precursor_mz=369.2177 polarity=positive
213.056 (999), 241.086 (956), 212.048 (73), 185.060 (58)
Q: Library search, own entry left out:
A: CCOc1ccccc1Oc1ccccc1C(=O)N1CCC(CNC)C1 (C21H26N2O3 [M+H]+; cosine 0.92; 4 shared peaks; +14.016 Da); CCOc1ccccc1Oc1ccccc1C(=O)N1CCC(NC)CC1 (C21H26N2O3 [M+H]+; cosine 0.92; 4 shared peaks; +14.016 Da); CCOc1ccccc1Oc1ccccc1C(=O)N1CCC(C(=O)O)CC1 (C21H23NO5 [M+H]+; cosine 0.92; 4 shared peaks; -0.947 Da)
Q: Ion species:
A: [M+H]+
Q: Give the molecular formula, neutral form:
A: C22H28N2O3
Q: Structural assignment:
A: CCOc1ccccc1Oc1ccccc1C(=O)N1CCCC(CNC)C1
Q: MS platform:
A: Bruker timsTOF Pro 2
Q: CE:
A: 40 eV
Q: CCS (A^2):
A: 182.2
